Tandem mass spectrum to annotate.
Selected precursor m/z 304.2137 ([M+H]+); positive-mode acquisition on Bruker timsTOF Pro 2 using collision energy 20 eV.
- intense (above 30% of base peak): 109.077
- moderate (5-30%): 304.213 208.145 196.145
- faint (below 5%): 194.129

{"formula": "C16H25N5O", "smiles": "C1CCOC(c2nccn2CC)C1NCc1cnn(C)c1C", "name": "(2S,3S)-N-[(1,5-dimethyl-1H-pyrazol-4-yl)methyl]-2-(1-ethyl-1H-imidazol-2-yl)oxan-3-amine"}
